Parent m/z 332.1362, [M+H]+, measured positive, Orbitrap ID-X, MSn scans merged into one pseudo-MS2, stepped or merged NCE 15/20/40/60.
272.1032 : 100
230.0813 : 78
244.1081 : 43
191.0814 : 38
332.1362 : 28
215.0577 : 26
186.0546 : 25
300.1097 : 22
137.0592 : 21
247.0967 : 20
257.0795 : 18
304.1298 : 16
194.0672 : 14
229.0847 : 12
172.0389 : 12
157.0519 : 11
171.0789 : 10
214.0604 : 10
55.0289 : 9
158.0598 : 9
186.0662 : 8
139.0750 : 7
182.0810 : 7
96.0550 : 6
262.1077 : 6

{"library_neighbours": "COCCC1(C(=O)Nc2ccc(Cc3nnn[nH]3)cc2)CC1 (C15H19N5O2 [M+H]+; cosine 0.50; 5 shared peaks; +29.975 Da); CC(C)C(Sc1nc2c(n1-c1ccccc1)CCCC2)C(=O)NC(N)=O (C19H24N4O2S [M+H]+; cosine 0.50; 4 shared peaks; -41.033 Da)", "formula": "C15H17N5O4", "smiles": "COC(=O)C1=C(C)Nc2nnnn2C1c1ccc(OC)cc1OC"}
